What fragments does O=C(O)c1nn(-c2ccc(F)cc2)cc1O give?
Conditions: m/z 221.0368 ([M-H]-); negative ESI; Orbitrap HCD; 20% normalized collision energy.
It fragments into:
M/Z	I(rel)	Annotation
95.0298	89	C6H4F-
110.0407	193
150.0354	840
177.0462	136	C9H6FN2O-
221.0361	999	C10H6FN2O3-
